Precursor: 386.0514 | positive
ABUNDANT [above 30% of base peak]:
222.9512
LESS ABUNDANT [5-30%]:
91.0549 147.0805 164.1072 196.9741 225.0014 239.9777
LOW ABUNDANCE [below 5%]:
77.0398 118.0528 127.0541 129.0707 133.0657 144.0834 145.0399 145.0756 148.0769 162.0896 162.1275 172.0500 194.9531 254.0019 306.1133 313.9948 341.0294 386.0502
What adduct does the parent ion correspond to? [M+H]+
What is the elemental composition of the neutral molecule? C18H16BrN3O2
Give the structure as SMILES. COc1ccc(C2(NC(=O)c3c[nH]c4ncc(Br)cc34)CC2)cc1
Instrument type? Bruker timsTOF Pro 2
Energy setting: 40 eV
Collision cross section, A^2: 253.3
